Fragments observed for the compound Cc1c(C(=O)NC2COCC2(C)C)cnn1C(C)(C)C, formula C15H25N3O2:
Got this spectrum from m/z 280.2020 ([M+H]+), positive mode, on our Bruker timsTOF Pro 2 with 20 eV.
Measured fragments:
mz,intensity
280.2027,100
224.1402,93
165.1030,24
109.0400,22
Ion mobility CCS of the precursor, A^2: 169.5
